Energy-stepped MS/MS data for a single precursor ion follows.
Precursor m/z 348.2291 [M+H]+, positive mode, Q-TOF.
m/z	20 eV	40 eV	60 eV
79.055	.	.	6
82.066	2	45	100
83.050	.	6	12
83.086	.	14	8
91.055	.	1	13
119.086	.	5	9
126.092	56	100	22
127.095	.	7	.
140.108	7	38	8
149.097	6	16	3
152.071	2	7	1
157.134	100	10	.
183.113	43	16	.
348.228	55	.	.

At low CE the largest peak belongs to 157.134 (C8H17N2O+); by high CE, 82.066 (C5H8N+) is largest.
Major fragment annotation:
183.113 C9H15N2O2+, 157.134 C8H17N2O+, 149.097 C10H13O+, 140.108 C8H14NO+, 126.092 C7H12NO+, 91.055 C7H7+, 83.086 C6H11+, 83.050 C5H7O+
Deduce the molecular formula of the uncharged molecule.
C19H29N3O3
Give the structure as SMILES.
CNC(=O)CC1CCN(C(=O)NCCc2cc(C)ccc2OC)CC1
